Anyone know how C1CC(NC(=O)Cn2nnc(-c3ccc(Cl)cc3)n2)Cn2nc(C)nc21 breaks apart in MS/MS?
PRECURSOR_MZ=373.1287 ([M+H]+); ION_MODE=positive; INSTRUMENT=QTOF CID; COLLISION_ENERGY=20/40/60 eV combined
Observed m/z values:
Peak m/z,I
97.064,13.2
110.072,18.1
134.072,7.0
136.088,100.0
138.011,9.9
152.106,6.1
163.098,17.2
179.093,56.6
190.109,6.8
345.123,83.0
373.129,8.7
